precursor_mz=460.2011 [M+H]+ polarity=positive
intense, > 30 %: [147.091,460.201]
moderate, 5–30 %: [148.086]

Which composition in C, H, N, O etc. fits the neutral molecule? C25H26ClN7. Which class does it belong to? Diazinanes / Piperazines. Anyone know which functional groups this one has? benzene ring, pyridine, piperazine, pyrimidine, aryl chloride. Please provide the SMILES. Clc1ccc(Cc2nc3nc4c(c(N5CCN(c6ccccn6)CC5)n3n2)CCCC4)cc1. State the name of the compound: 1-{2-[(4-CHLOROPHENYL)METHYL]-5H,6H,7H,8H-[1,2,4]TRIAZOLO[3,2-B]QUINAZOLIN-9-YL}-4-(PYRIDIN-2-YL)PIPERAZINE. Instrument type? Orbitrap ID-X. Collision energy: 20% (normalized).
